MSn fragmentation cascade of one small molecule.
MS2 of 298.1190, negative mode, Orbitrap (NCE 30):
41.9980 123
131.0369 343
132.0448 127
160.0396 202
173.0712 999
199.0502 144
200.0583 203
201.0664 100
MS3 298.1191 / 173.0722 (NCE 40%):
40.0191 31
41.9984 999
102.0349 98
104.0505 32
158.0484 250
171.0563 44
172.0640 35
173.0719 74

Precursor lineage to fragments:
C16H16N3O3-, minus C6H7NO2 gives C10H9N2O-
adduct	[M-H]-
formula	C16H17N3O3
smiles	c1(-c2ccccc2)onc(C)c1NC(=O)C1CCNC(=O)C1
